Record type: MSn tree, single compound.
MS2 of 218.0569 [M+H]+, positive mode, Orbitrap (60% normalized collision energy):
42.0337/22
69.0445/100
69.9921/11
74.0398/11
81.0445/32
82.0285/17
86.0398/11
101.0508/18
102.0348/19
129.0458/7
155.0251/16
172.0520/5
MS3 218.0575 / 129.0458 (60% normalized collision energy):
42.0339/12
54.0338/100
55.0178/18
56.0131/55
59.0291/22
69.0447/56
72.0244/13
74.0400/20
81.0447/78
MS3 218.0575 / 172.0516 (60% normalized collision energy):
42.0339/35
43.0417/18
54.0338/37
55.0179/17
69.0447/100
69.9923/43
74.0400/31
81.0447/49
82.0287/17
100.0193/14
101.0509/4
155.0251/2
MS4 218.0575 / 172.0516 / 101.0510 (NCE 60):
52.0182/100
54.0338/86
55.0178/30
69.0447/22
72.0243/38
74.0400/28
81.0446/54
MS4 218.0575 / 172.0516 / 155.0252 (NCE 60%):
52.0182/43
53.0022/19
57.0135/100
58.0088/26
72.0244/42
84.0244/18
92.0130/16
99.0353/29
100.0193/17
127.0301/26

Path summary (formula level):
C7H9FN3O4+, minus C2H3NO3 gives C5H6FN2O+
C7H9FN3O4+, minus CH2O2 gives C6H7FN3O2+, minus C2HNO2 gives C4H6FN2+
C7H9FN3O4+, minus CH2O2 gives C6H7FN3O2+, minus H3N gives C6H4FN2O2+
Give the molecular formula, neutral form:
C7H8FN3O4
What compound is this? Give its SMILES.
NC(Cn1cc(F)c(=O)[nH]c1=O)C(=O)O
Which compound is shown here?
(S)-(-)-5-fluorowillardiine
